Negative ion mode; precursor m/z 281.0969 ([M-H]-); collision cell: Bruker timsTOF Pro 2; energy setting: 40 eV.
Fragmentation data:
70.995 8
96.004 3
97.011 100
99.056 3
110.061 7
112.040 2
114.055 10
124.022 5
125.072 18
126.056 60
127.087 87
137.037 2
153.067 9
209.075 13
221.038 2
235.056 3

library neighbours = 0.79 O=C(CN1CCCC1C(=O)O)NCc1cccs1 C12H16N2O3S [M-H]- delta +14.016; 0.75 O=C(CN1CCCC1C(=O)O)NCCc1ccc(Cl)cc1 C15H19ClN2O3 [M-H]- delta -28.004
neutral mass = 282.1038
candidate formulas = C13H18N2O3S (+1.3 ppm), C13H16ClFN4 (-2.0 ppm), C9H18N2O8 (-7.6 ppm); 32 CHNOPSFCl formulas within 10 ppm
formula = C13H18N2O3S
precursor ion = C13H17N2O3S-
fragments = 209.075 C10H13N2OS-, 127.087 C6H11N2O-, 126.056 C6H8NO2-, 125.072 C6H9N2O-, 97.011 C5H5S-
smiles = Cc1ccsc1CNC(=O)CN1CCCC1C(=O)O
name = (2R)-1-({[(3-methylthiophen-2-yl)methyl]carbamoyl}methyl)pyrrolidine-2-carboxylic acid
